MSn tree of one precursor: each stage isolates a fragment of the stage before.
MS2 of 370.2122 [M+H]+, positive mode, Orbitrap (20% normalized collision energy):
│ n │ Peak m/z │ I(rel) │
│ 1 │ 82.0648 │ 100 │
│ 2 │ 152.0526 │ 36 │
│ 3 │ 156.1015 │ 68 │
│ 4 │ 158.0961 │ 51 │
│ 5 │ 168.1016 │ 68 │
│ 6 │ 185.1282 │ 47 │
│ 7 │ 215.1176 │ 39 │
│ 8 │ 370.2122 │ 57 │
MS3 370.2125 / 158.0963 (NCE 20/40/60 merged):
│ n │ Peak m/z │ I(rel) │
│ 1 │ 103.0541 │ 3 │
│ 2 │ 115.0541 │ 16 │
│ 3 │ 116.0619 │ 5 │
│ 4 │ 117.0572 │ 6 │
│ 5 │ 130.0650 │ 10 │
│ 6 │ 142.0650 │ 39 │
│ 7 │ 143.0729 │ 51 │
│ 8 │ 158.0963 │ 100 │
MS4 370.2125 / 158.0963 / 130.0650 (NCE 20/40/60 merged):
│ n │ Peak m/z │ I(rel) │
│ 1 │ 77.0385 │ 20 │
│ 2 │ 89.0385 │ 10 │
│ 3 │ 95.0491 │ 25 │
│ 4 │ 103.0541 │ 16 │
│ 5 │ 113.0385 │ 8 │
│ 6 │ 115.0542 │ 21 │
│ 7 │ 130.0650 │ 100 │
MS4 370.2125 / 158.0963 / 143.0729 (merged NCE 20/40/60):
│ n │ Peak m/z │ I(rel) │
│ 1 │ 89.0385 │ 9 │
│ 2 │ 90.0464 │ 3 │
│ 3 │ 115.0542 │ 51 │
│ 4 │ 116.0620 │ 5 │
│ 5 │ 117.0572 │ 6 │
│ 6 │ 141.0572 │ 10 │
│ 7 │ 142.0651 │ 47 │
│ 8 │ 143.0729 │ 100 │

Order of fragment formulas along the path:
C21H28N3O3+, minus C10H16N2O3 gives C11H12N+, minus C2H4 gives C9H8N+
C21H28N3O3+, minus C10H16N2O3 gives C11H12N+, minus CH3 gives C10H9N+
So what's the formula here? C21H27N3O3. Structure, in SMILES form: CCc1cccc2c(CC(=O)N3CCC4(CC3)NC(=O)C(CC)O4)c[nH]c12.
